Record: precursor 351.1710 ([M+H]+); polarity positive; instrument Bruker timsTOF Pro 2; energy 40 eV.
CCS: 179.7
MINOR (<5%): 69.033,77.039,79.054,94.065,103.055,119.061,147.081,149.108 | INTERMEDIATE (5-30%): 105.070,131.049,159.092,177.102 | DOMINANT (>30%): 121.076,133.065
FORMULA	C21H22N2O3
SMILES	CC1CN(C(=O)CC2CCOc3ccccc32)c2ccccc2NC1=O
